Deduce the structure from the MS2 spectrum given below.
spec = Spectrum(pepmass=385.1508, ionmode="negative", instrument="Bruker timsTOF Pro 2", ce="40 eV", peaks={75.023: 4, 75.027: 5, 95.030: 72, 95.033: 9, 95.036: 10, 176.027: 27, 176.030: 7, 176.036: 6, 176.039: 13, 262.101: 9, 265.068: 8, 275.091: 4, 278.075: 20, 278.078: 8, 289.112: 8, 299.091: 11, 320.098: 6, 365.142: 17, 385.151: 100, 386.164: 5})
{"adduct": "[M-H]-", "neutral_losses": "FH (hydrogen fluoride) to 365.142", "formula": "C20H23FN4OS", "smiles": "Cc1sc2nc(CN3CCOCC3)nc(NCc3ccccc3F)c2c1C"}
